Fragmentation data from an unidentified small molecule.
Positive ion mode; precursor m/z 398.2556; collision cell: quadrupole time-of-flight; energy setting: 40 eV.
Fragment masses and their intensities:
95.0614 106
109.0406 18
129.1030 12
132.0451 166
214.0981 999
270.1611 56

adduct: [M+H]+
formula: C22H31N5O2
groups: amide, tertiary amine, benzene ring, piperidine, pyrazole
smiles: Cc1cc(C(=O)Nc2ccccc2CN2CCCC(C(N)=O)C2)nn1C(C)(C)C
